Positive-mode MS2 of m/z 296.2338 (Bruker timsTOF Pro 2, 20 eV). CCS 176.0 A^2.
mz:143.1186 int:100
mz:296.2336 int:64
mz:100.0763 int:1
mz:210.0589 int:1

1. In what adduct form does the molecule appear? [M+H]+
2. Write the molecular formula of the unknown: C16H29N3O2
3. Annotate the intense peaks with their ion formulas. 143.1186 C7H15N2O+
4. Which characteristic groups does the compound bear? amide, alcohol, tertiary amine, piperazine
5. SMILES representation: CCN(C(=O)CN1CCN(CCO)CC1)C1=CCCCC1
